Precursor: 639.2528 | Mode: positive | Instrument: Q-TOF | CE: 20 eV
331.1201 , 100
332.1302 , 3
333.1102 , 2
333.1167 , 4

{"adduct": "[2M+Na]+", "neutral_mass": "308.1307", "formula": "C14H20N4O2S"}
